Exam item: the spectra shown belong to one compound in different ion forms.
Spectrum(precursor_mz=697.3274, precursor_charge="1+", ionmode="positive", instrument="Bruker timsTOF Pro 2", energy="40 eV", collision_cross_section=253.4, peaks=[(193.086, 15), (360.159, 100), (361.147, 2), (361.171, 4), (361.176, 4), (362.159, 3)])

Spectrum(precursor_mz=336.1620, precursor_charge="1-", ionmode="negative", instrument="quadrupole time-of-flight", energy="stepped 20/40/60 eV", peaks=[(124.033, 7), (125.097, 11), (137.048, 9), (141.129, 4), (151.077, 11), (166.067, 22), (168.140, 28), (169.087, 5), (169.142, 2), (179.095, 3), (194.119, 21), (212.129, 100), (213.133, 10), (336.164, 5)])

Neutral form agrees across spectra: 337.1691 from 697.3274 as [2M+Na]+, 337.1693 from 336.1620 as [M-H]-.
Q: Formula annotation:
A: C18H24FNO4
Q: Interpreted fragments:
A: from the [M-H]- precursor, 212.129 C11H18NO3-, 194.119 C11H16NO2-, 168.140 C10H18NO-, 166.067 C9H9FNO-, 125.097 C8H13O-
Q: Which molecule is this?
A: 3-(8-fluoro-2,3,4,5-tetrahydro-1,4-benzoxazepine-4-carbonyl)-3,5-dimethylhexanoic acid
Q: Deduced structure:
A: C(=O)(O)CC(C)(CC(C)C)C(=O)N1CCOc2cc(F)ccc2C1
